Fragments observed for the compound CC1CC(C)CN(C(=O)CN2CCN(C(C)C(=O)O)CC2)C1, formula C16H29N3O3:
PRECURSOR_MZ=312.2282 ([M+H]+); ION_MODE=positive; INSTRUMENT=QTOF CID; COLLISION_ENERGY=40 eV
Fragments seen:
strong (>30%): 98.085 [C5H10N2+] 171.113 [C8H15N2O2+]
medium (5-30%): 84.082 [C5H10N+] 125.108 [C7H13N2+] 127.124 [C7H15N2+]
weak (<5%): 70.067 [C4H8N+] 83.061 [C4H7N2+] 97.077 [C5H9N2+] 112.100 [C6H12N2+] 128.072 [C6H10NO2+]
CCS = 181.3
